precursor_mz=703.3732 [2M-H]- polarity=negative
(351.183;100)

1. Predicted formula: C20H24N4O2
2. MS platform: Bruker timsTOF Pro 2
3. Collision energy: 40 eV
4. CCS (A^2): 256.0
